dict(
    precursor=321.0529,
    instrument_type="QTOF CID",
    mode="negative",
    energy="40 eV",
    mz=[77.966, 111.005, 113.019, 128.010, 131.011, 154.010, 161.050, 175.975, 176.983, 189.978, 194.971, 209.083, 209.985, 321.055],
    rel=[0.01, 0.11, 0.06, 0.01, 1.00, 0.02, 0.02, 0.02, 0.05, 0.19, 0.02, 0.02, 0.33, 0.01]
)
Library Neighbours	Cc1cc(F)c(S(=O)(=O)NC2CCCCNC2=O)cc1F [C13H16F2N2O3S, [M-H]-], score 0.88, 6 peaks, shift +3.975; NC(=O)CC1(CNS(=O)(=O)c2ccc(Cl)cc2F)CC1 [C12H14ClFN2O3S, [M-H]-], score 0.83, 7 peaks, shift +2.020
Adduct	[M-H]-
Neutral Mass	322.0599
Candidate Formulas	C12H13F3N2O3S (+0.9 ppm), C15H12F2N2O2S (+4.4 ppm), C12H16F2N2O2S2 (-6.1 ppm); 96 CHNOPSFCl formulas within 10 ppm
Formula	C12H13F3N2O3S
Fragments	209.985 C6H3F3NO2S-; 189.978 C6H2F2NO2S-; 131.011 C6H2F3-
Smiles	O=C1NCCCCC1NS(=O)(=O)c1ccc(F)c(F)c1F
